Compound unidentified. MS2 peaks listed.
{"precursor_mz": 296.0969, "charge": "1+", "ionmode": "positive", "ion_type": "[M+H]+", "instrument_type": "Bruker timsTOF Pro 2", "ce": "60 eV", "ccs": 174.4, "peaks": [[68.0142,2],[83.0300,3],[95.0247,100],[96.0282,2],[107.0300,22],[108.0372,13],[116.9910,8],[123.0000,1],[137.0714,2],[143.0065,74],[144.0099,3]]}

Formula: C14H15ClFN3O
Groups: amide, benzene ring, imidazole, aryl fluoride, aryl chloride
Smiles: CC(C)n1cnc(C(=O)NCc2ccc(Cl)cc2F)c1
